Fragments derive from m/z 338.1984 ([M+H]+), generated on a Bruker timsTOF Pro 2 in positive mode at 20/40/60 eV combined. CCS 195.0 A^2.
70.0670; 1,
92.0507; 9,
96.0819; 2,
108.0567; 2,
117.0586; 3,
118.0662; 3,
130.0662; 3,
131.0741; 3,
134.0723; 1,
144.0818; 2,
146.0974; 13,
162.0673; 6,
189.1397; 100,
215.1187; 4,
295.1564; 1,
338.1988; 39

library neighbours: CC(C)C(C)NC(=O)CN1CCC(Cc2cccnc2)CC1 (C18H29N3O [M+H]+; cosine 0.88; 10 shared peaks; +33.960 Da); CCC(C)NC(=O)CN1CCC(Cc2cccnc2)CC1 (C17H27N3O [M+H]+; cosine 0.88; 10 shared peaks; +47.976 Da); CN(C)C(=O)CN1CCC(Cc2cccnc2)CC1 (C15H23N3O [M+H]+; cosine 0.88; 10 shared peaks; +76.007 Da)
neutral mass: 337.1903
candidate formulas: C19H23N5O (+2.6 ppm), C18H28ClN3O (-2.9 ppm), C14H29FN3O3P (-5.7 ppm), C15H29ClFN3O2 (-6.3 ppm); 22 CHNOPSFCl formulas within 10 ppm
formula: C19H23N5O
rdbe: 11
name: 3-[(1-{[3-(1-methyl-1H-pyrazol-4-yl)-1,2-oxazol-5-yl]methyl}piperidin-4-yl)methyl]pyridine
smiles: C1CC(Cc2cccnc2)CCN1Cc1cc(-c2cnn(C)c2)no1
